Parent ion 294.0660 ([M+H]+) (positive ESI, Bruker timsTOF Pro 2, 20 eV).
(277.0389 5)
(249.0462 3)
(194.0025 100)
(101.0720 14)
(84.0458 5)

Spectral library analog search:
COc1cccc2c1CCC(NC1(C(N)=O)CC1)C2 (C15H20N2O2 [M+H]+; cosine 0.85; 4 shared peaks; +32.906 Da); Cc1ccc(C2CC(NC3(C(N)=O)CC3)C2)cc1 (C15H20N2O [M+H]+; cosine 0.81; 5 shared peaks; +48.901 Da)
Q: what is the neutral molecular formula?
C11H11N5O3S
Proposed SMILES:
N(C(=O)Nc1nnc(-c2ccco2)s1)C1(C(N)=O)CC1
